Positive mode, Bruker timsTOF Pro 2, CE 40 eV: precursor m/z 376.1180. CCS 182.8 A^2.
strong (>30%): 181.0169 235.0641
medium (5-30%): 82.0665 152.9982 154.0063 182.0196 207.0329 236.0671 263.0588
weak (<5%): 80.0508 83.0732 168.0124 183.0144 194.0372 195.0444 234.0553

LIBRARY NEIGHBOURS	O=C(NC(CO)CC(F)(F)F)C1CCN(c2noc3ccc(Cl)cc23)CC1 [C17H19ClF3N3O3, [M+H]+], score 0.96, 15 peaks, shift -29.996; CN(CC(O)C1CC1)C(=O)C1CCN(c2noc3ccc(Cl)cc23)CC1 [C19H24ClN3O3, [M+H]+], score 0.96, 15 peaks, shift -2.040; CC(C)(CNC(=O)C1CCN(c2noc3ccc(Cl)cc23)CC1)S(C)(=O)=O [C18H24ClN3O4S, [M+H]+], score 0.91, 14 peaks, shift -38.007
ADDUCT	[M+H]+
NEUTRAL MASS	375.1098
CANDIDATE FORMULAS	C22H17NO5 (+0.1 ppm), C17H18ClN5O3 (+2.4 ppm), C9H23Cl2N9OS (-4.3 ppm), C12H24ClFN3O5P (-5.0 ppm), C13H24Cl2FN3O4 (-5.5 ppm); 111 CHNOPSFCl formulas within 10 ppm
FORMULA	C17H18ClN5O3
FRAGMENTS	263.0588 C13H12ClN2O2+; 235.0641 C12H12ClN2O+; 207.0329 C10H8ClN2O+; 181.0169 C8H6ClN2O+; 154.0063 C7H5ClNO+
NAME	1-(5-chloro-1,2-benzoxazol-3-yl)-N-[1-(1,2,4-oxadiazol-3-yl)ethyl]piperidine-4-carboxamide
SMILES	CC(NC(=O)C1CCN(c2noc3ccc(Cl)cc23)CC1)c1ncon1
